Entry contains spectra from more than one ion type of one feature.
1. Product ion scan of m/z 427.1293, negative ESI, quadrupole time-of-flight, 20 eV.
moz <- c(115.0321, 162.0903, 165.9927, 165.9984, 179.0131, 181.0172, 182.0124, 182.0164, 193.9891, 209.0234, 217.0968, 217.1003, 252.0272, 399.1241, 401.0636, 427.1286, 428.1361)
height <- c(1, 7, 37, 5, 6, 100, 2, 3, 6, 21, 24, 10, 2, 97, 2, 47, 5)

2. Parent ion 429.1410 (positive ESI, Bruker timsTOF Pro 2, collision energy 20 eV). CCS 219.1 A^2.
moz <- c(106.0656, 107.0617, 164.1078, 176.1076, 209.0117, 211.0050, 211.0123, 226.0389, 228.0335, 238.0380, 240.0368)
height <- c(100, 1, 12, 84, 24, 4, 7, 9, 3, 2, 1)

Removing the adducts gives 428.1366 from 427.1293 as [M-H]-, 428.1337 from 429.1410 as [M+H]+.
{"formula": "C20H21ClN6O3", "fragments": "from the [M-H]- precursor, 209.0234 C8H6ClN4O-, 179.0131 C7H4ClN4-", "smiles": "COc1cc(-n2cnnn2)c(Cl)cc1C(=O)NCc1ccc(NC(=O)C(C)C)cc1"}
